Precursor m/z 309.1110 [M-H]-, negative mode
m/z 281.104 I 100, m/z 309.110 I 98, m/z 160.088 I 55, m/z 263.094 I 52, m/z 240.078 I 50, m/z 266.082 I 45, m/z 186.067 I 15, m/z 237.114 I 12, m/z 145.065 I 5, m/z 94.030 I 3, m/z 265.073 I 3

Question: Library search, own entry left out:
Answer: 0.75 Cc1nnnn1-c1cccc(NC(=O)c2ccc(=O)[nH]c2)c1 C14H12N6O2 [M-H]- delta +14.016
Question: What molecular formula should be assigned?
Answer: C15H14N6O2
Question: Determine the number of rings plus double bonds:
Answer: 12
Question: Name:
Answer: 2-hydroxy-N-[4-methyl-3-(5-methyl-1H-1,2,3,4-tetrazol-1-yl)phenyl]pyridine-3-carboxamide
Question: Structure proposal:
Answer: Cc1ccc(NC(=O)c2cccnc2O)cc1-n1nnnc1C
Question: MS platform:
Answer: Bruker timsTOF Pro 2
Question: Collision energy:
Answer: 20 eV
Question: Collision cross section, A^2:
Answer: 173.9
